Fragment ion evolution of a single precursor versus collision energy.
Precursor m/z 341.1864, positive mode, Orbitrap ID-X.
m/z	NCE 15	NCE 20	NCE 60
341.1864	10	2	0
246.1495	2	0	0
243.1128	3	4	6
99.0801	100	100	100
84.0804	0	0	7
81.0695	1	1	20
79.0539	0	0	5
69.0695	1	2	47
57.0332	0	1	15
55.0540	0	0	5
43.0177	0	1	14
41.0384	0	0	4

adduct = [M+H]+
fragments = 99.0801 C6H11O+, 81.0695 C6H9+, 69.0695 C5H9+, 57.0332 C3H5O+, 43.0177 C2H3O+
formula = C20H24N2O3
smiles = CCN(C(=O)c1ccnc(OCC2CCOCC2)c1)c1ccccc1
